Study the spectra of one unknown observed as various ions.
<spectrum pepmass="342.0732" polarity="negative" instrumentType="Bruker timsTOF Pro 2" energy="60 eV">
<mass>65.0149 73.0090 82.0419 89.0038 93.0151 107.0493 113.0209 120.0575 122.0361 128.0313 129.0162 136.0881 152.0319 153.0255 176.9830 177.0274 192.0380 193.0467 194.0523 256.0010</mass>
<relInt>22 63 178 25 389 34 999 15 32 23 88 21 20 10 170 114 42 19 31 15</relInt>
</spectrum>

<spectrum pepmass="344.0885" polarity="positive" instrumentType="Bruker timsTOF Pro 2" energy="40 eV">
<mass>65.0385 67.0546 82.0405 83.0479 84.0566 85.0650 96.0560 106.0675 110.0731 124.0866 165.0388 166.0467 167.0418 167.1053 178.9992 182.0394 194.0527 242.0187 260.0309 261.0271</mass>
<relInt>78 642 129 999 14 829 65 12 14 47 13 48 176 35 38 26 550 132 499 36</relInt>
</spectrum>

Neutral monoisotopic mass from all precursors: 343.0805 from 342.0732 as [M-H]-, 343.0812 from 344.0885 as [M+H]+.
1. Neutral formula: C14H15F2N3O3S
2. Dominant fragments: from the [M-H]- precursor, 176.9830 C6H3F2O2S-, 122.0361 C5H4N3O-, 113.0209 C6H3F2-, 93.0151 C6H2F-
3. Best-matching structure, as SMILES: O=S(=O)(Nc1ccnn1C1CCCOC1)c1cc(F)cc(F)c1
